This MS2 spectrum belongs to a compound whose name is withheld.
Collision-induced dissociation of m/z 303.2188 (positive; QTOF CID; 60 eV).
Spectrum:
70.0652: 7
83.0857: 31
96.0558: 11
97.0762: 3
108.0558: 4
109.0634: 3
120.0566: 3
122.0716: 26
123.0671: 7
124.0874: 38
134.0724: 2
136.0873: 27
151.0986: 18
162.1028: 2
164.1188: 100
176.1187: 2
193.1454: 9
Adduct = [M+H]+
Formula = C17H26N4O
Smiles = O=C(C1CCCCC1)N1CCCC(c2nncn2C2CC2)C1
